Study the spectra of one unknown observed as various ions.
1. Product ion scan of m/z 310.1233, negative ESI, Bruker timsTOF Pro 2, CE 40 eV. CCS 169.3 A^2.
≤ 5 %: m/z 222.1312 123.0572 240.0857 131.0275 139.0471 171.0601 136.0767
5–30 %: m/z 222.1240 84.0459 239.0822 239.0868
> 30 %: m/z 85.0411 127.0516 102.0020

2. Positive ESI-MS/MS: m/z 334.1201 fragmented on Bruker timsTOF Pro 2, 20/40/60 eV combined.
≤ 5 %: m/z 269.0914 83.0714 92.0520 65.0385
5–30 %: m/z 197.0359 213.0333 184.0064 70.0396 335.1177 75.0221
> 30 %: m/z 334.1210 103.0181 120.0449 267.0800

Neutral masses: 311.1306 from 310.1233 as [M-H]-, 311.1309 from 334.1201 as [M+Na]+.
State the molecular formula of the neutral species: C14H21N3O3S
Assign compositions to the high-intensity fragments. from the [M+Na]+ precursor, 267.0800 C12H15N2O3S+; 120.0449 C7H6NO+; 103.0181 C7H3O+
What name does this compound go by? 3-acetyl-N-[2-(3,5-dimethyl-1,2-oxazol-4-yl)propan-2-yl]-1,3-thiazolidine-4-carboxamide
Inferred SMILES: CC(=O)N1CSCC1C(=O)NC(C)(C)c1c(C)noc1C
